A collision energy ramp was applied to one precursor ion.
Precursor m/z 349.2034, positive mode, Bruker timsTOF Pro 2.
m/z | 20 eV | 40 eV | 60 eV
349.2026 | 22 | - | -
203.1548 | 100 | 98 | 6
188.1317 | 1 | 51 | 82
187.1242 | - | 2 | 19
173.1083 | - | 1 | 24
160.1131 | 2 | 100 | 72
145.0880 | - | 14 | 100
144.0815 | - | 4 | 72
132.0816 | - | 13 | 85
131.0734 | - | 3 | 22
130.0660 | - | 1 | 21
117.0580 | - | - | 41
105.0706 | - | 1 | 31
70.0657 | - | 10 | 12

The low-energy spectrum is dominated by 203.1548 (C13H19N2+), the high-energy spectrum by 145.0880 (C10H11N+).
Adduct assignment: [M+H]+
What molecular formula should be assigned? C21H24N4O
What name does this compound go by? 1-(2,3-dimethylphenyl)-4-[(5-phenyl-1,3,4-oxadiazol-2-yl)methyl]piperazine
Can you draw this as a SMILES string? Cc1cccc(N2CCN(Cc3nnc(-c4ccccc4)o3)CC2)c1C
